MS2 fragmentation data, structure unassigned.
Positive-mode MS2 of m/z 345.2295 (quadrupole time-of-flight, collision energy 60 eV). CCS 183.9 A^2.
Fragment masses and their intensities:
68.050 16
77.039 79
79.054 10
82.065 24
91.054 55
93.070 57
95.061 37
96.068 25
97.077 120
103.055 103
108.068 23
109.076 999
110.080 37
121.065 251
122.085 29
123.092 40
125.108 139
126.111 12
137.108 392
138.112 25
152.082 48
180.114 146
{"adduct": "[M+H]+", "formula": "C19H28N4O2", "groups": "urea; benzene ring; pyrazole", "smiles": "CCOc1ccc(C(C)NC(=O)NCc2c(C)nn(CC)c2C)cc1"}
